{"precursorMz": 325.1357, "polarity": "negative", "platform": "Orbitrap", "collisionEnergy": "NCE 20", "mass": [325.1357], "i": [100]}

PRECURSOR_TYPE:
[M-H]-
Formulas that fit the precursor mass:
C19H19FN2O2 (-0.2 ppm), C9H17F3N8O2 (+1.0 ppm), C16H23ClF4 (+1.6 ppm), C14H20ClFN6 (+2.4 ppm); 22 CHNOPSFCl formulas within 5 ppm
MolecularFormula:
C19H19FN2O2
